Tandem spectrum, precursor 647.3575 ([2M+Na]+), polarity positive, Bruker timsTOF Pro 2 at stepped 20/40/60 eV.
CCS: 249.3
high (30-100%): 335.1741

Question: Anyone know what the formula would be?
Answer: C19H24N2O2
Question: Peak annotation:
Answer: 335.1741 C19H24N2NaO2+
